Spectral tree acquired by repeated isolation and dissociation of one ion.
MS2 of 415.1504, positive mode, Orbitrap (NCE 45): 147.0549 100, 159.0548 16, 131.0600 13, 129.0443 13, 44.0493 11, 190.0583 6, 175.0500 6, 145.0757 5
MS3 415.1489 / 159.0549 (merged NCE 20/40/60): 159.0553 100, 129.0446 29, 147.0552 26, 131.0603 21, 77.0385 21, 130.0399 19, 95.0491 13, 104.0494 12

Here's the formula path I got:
C20H18F3N6O+, minus C11H11F3N4 gives C9H7N2O+
ADDUCT	[M+H]+
FORMULA	C20H17F3N6O
SMILES	O=C(c1cnc2ccccc2n1)N1CC2CN(c3nccc(C(F)(F)F)n3)CC2C1
